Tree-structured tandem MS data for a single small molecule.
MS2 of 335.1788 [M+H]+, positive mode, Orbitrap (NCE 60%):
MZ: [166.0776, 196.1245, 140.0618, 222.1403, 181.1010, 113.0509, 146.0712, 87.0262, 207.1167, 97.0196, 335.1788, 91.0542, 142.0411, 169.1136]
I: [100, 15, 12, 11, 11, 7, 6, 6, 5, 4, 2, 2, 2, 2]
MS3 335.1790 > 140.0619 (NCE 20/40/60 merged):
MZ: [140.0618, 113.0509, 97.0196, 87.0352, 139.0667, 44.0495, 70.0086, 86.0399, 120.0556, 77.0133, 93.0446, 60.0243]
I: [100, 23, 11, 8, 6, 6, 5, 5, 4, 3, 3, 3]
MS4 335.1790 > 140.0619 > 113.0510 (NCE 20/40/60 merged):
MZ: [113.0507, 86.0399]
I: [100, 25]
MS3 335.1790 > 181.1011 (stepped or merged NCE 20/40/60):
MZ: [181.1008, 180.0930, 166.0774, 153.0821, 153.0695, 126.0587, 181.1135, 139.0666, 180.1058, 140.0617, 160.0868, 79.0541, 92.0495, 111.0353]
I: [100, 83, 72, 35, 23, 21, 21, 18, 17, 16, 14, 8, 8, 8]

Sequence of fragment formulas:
C16H21F2N6+ -(C10H14FN3)-> C6H7FN3+ -(CHN)-> C5H6FN2+
Question: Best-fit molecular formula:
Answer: C16H20F2N6
Question: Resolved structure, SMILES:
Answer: CC(C)(C)c1ncnc(N2CCN(c3ncncc3F)CC2)c1F
